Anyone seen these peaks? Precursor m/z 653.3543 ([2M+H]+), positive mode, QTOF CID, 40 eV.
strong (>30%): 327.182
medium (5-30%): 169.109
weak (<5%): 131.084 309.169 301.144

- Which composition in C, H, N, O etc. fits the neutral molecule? C18H22N4O2
- Elemental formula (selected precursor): C36H45N8O4+
- Can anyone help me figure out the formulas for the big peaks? 327.182 C18H23N4O2+, 169.109 C7H13N4O+
- Which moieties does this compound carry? amide; benzene ring; piperidine
- Can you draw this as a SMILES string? O=C(Cc1cccc(C2CC2)c1)N1CCCC(c2nc(=O)[nH][nH]2)C1
- Name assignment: 5-{1-[2-(3-cyclopropylphenyl)acetyl]piperidin-3-yl}-2,3-dihydro-1H-1,2,4-triazol-3-one
